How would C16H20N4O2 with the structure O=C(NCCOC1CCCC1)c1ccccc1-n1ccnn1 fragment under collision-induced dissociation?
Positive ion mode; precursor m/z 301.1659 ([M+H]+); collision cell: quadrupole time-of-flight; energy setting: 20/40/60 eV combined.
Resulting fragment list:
M (5-30%): 205.098	89.039	118.066	102.034
S (above 30% of base peak): 116.050	144.045	187.087	143.061
